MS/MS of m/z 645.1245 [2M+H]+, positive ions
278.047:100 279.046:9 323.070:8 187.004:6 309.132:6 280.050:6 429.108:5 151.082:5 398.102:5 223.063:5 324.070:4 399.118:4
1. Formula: C12H13F3N2O3S
2. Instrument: Bruker timsTOF Pro 2
3. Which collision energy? 40 eV
